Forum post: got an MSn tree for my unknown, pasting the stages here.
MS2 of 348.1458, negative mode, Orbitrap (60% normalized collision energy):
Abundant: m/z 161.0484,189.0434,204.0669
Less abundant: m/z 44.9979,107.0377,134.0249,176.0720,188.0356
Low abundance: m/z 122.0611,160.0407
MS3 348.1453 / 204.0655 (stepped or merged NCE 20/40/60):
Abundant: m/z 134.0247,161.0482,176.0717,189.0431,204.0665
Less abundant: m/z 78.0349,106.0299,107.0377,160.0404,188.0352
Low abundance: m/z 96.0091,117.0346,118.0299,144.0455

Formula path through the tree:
C18H22NO6-, minus C7H12O3 gives C11H10NO3-
{"adduct": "[M+HCOO]-", "formula": "C17H21NO4", "smiles": "O=C1CC(C(=O)Nc2ccc(OC)cc2)C2(CCCCC2)O1"}
